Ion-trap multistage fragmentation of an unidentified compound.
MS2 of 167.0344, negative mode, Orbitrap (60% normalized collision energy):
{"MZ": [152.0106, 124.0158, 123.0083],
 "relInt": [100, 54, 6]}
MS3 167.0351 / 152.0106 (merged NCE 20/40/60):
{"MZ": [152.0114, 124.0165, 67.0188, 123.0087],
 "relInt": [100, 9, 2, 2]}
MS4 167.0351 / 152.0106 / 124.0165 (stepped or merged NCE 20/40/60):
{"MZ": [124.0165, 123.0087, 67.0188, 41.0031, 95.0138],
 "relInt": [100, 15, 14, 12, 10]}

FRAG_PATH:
C8H7O4-, minus CH3 gives C7H4O4-, minus CO gives C6H4O3-
Ionization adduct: [M-H]-
Anyone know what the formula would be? C8H8O4
Exam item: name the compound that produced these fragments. 3,4-Dihydroxy-5-methoxybenzaldehyde
Write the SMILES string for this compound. COc1cc(C=O)cc(O)c1O
